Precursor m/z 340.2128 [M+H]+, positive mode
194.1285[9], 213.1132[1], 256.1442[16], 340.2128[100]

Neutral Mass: 339.2059
Formula: C19H25N5O
Name: 3-(3-METHYLPIPERIDINE-1-CARBONYL)-1-{PYRIDO[2,3-B]PYRAZIN-7-YL}PIPERIDINE
Smiles: CC1CCCN(C(=O)C2CCCN(c3cnc4nccnc4c3)C2)C1
Instrument: Orbitrap ID-X
Collision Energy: NCE 20
